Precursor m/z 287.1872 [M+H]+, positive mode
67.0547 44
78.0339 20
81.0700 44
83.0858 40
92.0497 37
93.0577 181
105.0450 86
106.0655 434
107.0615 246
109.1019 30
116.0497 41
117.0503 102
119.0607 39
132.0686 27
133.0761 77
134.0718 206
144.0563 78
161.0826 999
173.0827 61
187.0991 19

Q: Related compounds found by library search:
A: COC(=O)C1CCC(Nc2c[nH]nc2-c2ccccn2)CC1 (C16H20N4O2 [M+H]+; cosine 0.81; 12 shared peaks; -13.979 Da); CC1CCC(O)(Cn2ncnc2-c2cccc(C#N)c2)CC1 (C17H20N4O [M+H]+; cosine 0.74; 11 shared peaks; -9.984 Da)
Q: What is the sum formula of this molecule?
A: C16H22N4O
Q: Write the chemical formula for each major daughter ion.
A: 161.0826 C8H9N4+, 144.0563 C8H6N3+, 134.0718 C7H8N3+, 133.0761 C8H9N2+, 107.0615 C6H7N2+, 106.0655 C7H8N+, 105.0450 C6H5N2+, 93.0577 C6H7N+
Q: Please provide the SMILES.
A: CC(CC1CCOCC1)Nc1c[nH]nc1-c1ccccn1
Q: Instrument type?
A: Bruker timsTOF Pro 2
Q: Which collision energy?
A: 40 eV
Q: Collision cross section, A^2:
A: 169.6
